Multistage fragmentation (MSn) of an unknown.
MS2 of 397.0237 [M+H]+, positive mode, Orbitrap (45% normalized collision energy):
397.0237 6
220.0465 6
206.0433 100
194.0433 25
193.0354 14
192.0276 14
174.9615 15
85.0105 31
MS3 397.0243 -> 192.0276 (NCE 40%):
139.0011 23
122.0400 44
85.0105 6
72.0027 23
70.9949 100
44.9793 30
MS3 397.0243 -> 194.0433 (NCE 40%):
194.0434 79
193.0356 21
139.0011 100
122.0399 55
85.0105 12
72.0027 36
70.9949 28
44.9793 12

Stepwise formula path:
C17H15ClFN2O2S2+ -(C7H8ClNO2S)-> C10H7FNS+
C17H15ClFN2O2S2+ -(C7H6ClNO2S)-> C10H9FNS+
{"formula": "C17H14ClFN2O2S2", "smiles": "Clc1cccc(S(=O)(=O)NCCc2csc(-c3ccc(F)cc3)n2)c1"}
